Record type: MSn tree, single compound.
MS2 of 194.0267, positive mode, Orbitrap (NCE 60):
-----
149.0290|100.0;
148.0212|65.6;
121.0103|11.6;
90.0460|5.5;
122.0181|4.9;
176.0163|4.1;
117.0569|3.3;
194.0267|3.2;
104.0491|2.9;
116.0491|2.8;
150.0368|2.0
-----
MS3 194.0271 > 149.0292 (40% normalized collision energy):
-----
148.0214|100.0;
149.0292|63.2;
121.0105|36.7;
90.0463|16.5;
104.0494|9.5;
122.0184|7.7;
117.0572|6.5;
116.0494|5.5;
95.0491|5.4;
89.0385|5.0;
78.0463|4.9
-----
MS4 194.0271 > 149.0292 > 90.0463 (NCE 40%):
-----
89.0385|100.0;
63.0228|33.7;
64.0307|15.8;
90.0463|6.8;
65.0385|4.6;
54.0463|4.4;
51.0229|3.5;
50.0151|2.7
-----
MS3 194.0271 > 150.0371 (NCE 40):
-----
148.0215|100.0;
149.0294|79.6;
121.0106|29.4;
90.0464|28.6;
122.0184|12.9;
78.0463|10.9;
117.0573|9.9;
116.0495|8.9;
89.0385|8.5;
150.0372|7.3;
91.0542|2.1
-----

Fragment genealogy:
C9H8NO2S+ -(CHO2)-> C8H7NS+ -(CHNS)-> C7H6+
C9H8NO2S+ -(CO2)-> C8H8NS+
adduct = [M+H]+
formula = C9H7NO2S
smiles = O=C(O)Cc1ccc2ncsc2c1
